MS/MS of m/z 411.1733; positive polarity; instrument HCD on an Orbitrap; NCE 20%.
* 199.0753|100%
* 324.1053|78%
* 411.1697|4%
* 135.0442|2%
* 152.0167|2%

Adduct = [M+H]+
Formula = C23H26N2O3S
Smiles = CCOc1ccc2ccccc2c1C(=O)NCC(c1cccs1)N1CCOCC1
